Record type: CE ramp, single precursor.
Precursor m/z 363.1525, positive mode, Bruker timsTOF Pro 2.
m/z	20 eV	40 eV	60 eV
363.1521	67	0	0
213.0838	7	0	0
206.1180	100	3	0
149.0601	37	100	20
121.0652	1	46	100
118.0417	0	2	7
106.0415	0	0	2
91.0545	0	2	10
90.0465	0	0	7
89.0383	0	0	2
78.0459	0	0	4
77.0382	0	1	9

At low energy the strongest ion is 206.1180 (C12H16NO2+), but at high energy 121.0652 (C8H9O+) outgrows it.
Adduct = [M+H]+
Formula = C19H20F2N2O3
Smiles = C(C(=O)Nc1c(F)cccc1F)N(CC)Cc1ccc(C(=O)OC)cc1
Name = methyl 4-[({[(2,6-difluorophenyl)carbamoyl]methyl}(ethyl)amino)methyl]benzoate
